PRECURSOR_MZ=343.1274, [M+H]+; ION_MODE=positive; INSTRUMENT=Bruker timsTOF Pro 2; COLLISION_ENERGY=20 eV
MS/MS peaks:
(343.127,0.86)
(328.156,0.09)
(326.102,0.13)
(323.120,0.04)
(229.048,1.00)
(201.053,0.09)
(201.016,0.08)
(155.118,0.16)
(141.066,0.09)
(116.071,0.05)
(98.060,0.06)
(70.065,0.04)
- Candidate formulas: C18H21ClF2O2 (+0.9 ppm), C9H17F3N8OS (+0.9 ppm), C16H17F3N2O3 (+2.9 ppm), C9H23ClN8S2 (+7.5 ppm), C16H23O6P (-9.1 ppm); 76 CHNOPSFCl formulas within 10 ppm
- Which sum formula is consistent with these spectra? C16H17F3N2O3
- Assign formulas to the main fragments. 326.102 C16H15F3NO3+; 229.048 C11H8F3O2+; 201.053 C10H8F3O+; 201.016 C9H4F3O2+; 141.066 C6H9N2O2+
- What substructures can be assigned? amide, lactam, benzene ring, trifluoromethyl
- 2D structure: C=CCOc1ccc(C(F)(F)F)cc1C(=O)NC1CCC(=O)NC1
